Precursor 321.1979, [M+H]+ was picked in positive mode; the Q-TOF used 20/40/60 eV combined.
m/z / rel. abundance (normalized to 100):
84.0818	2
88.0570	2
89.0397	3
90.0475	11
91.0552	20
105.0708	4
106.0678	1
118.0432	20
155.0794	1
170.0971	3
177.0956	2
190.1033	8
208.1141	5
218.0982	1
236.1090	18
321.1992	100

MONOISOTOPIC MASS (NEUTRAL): 320.1900. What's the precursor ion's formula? C18H26FN2O2+. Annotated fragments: 236.1090 C13H15FNO2+, 208.1141 C12H15FNO+, 190.1033 C12H13FN+, 118.0432 C5H7FO2+, 105.0708 C5H10FO+, 91.0552 C4H8FO+, 90.0475 C4H7FO+, 89.0397 C4H6FO+. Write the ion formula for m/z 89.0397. C4H6FO+. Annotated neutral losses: C5H11N (piperidine) to 236.1090. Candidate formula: C18H25FN2O2. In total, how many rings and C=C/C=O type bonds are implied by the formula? 7. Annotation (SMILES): O=C(c1ccc(CN2CCCCC2)cc1)N1CC(F)CC1CO.
